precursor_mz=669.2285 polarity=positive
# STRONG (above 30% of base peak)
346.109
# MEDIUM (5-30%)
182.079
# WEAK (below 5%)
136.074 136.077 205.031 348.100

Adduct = [2M+Na]+
Formula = C16H21NO4S
Precursor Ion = C32H42N2NaO8S2+
Fragments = 346.109 C16H21NNaO4S+; 182.079 C7H13NNaO3+; 136.074 C6H11NNaO+
Smiles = Cc1ccsc1C1CC1C(=O)N(CC(=O)O)C1CCOCC1
Name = 2-{1-[2-(3-methylthiophen-2-yl)cyclopropyl]-N-(oxan-4-yl)formamido}acetic acid
Instrument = Bruker timsTOF Pro 2
Collision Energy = 40 eV
Ccs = 256.1
